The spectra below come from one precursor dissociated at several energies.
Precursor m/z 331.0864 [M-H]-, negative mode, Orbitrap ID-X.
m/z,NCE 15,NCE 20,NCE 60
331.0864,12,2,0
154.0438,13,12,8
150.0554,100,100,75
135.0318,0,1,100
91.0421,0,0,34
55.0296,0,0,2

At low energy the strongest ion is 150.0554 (C8H8NO2-), but at high energy 135.0318 (C5H3N4O-) outgrows it.
- Peak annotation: 154.0438 C6H8N3S-, 150.0554 C8H8NO2-, 135.0318 C5H3N4O-, 91.0421 C6H5N-
- Which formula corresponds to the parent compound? C15H16N4O3S
- Please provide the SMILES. COC(=O)c1ccc(NC(=O)Nc2c3c(nn2C)CSC3)cc1
